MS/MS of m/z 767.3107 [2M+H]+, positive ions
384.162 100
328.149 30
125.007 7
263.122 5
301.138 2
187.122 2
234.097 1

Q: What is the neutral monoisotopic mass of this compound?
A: 383.1528
Q: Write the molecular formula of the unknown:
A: C18H21N7OS
Q: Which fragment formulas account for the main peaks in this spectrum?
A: 384.162 C18H22N7OS+; 263.122 C14H19N2OS+; 125.007 C6H5OS+
Q: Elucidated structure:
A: Cc1cscc1C(=O)NCC12CCCC1CN(c1ccc3nnnn3n1)C2
Q: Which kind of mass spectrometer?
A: Bruker timsTOF Pro 2
Q: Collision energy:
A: 40 eV
Q: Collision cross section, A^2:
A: 266.5
